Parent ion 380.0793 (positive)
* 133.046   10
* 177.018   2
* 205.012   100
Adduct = [M+H]+
Neutral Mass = 379.0712
Formula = C18H18FNO3S2
Rdbe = 10
Smiles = c1cc(C(=O)N(CC=C)C2CCS(=O)(=O)C2)sc1-c1ccccc1F
Instrument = Bruker timsTOF Pro 2
Collision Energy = 40 eV
Ccs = 186.7
